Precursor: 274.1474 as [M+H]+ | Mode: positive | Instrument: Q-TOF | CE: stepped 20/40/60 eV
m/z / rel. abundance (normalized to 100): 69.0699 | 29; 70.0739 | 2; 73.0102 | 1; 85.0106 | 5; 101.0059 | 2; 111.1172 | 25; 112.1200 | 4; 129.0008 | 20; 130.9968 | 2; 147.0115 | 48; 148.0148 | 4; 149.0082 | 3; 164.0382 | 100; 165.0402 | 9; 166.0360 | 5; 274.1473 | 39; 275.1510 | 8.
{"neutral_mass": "273.1399", "precursor_ion": "C13H24NO3S+", "fragments": "164.0382 C5H10NO3S+, 147.0115 C5H7O3S+, 69.0699 C5H9+", "formula": "C13H23NO3S", "rdbe": "3", "smiles": "O=C(NC1CCCCCCC1)C1CCS(=O)(=O)C1", "name": "N-cyclooctyl-1,1-dioxo-1lambda6-thiolane-3-carboxamide"}
